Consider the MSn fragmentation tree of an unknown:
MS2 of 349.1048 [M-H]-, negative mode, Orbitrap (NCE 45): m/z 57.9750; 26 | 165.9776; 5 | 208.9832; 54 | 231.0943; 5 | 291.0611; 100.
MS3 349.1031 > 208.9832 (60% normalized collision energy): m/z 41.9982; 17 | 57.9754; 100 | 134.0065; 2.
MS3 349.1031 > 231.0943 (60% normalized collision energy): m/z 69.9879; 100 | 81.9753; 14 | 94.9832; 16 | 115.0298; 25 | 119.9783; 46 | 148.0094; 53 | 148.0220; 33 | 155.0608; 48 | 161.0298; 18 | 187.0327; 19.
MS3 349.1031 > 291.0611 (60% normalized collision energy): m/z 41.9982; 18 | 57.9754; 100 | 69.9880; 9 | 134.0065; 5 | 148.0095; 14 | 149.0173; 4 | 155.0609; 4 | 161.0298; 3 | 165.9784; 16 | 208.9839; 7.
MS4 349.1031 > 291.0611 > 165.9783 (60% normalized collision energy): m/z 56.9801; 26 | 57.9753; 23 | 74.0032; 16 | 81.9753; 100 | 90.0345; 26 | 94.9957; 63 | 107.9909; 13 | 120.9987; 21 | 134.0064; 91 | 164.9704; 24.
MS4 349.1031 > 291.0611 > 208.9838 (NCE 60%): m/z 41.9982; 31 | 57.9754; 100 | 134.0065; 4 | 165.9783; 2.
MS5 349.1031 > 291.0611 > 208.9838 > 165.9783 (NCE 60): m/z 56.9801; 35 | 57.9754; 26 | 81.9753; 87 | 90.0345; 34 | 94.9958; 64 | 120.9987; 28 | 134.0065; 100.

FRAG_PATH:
C17H21N2O2S2- -(C9H16O)-> C8H5N2OS2-
FORMULA: C17H22N2O2S2
SMILES: CC1(C)Cc2c(sc3[nH]c(=S)n(C4CCCCC4)c(=O)c23)CO1
